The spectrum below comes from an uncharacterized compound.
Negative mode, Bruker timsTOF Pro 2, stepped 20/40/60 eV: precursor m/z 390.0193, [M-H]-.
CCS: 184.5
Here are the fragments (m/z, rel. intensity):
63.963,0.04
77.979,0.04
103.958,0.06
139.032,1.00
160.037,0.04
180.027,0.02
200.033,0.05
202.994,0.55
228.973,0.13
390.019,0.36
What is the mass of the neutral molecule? 391.0257
Precursor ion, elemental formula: C16H12ClF3NO3S-
Top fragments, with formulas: 228.973 C9H6ClO3S-, 202.994 C8H8ClO2S-, 103.958 C2O3S-
Interpret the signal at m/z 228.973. C9H6ClO3S-
So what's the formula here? C16H13ClF3NO3S
What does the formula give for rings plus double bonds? 9
Annotated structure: O=C(CS(=O)(=O)Cc1ccc(Cl)cc1)Nc1cccc(C(F)(F)F)c1
